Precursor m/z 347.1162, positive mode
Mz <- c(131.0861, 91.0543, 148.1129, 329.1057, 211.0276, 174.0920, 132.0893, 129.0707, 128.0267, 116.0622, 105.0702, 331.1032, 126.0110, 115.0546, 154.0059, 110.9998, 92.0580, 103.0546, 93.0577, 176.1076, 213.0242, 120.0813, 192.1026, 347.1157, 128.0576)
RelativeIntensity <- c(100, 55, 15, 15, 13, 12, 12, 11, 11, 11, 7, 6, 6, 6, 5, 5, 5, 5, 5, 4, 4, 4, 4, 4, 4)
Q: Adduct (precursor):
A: [M+H]+
Q: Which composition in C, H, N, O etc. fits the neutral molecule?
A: C18H19ClN2O3
Q: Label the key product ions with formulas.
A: 329.1057 C18H18ClN2O2+; 211.0276 C9H8ClN2O2+; 174.0920 C11H12NO+; 148.1129 C10H14N+; 131.0861 C10H11+; 129.0707 C10H9+; 128.0267 C6H7ClN+; 91.0543 C7H7+
Q: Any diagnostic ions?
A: 91.0543 = benzyl/tropylium
Q: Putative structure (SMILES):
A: O=C(NCC(CCO)c1ccccc1)C(=O)Nc1cccc(Cl)c1
Q: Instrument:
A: Bruker timsTOF Pro 2
Q: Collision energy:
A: stepped 20/40/60 eV
Q: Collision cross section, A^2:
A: 187.5
